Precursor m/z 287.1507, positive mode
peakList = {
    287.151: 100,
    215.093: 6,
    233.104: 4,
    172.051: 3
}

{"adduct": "[M+H]+", "neutral_mass": "286.1430", "candidate_formulas": "C15H18N4O2 (+1.6 ppm), C11H23FO7 (+2.2 ppm), C12H19FN4O3 (-2.4 ppm), C15H26OS2 (+3.2 ppm); 12 CHNOPSFCl formulas within 5 ppm", "formula": "C15H18N4O2", "precursor_ion": "C15H19N4O2+", "fragments": "233.104 C11H13N4O2+, 215.093 C11H11N4O+", "rdbe": "9", "smiles": "CC1CCOCCN1C(=O)c1ccnc(-n2cccn2)c1", "instrument": "Orbitrap ID-X", "collision_energy": "NCE 15"}
